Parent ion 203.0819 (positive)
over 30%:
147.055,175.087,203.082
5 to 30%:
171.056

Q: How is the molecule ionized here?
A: [M+H-H2O]+
Q: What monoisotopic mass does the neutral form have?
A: 220.0848
Q: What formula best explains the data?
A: C11H12N2O3
Q: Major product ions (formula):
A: 175.087 C10H11N2O+, 171.056 C10H7N2O+, 147.055 C8H7N2O+
Q: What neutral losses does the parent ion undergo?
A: CO (carbon monoxide) to 175.087
Q: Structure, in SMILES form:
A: O=C(O)c1cccc(N2CCCNC2=O)c1
Q: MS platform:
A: Orbitrap ID-X
Q: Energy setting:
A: 30% (normalized)
